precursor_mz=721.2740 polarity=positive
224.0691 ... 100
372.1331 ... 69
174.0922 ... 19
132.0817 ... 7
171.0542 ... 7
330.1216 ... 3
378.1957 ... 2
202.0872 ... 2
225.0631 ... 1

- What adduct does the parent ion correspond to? [2M+Na]+
- If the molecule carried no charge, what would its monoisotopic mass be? 349.1426
- What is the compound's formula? C20H19N3O3
- Assign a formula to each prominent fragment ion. 330.1216 C18H17N3NaO2+, 174.0922 C11H12NO+, 171.0542 C10H7N2O+, 132.0817 C9H10N+
- What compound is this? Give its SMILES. c12ccccc1CN(C(C)=O)C(c1nc(-c3cccc(OC)c3)no1)C2
- Instrument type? Bruker timsTOF Pro 2
- Energy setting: 60 eV
- Collision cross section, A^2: 256.8
